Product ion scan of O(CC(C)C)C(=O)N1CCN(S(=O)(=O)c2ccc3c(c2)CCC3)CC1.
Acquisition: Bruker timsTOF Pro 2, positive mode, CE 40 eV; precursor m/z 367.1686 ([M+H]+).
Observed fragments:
85.076 965
86.083 360
91.055 37
115.054 118
117.070 999
145.076 105
181.032 266
267.116 329
269.113 27
293.096 24
Ion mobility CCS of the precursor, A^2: 187.6
